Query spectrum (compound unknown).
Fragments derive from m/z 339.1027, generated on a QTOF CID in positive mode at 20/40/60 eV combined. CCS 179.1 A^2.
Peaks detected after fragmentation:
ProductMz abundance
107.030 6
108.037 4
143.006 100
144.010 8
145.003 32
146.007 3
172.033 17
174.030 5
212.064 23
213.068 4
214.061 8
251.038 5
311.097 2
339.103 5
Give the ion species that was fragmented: [M+H]+. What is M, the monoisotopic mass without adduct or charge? 338.0946. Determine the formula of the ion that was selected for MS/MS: C15H17ClFN4O2+. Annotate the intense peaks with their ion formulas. 212.064 C11H12ClFN+; 172.033 C8H8ClFN+; 143.006 C7H5ClF+. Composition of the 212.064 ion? C11H12ClFN+. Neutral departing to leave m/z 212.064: C4H5N3O2. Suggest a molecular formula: C15H16ClFN4O2. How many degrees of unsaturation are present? 9. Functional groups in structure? ester, methoxy, tertiary amine, benzene ring, pyrrolidine, aryl fluoride, aryl chloride. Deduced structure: n1nc(C(=O)OC)cn1C1CCN(Cc2cc(F)ccc2Cl)C1.
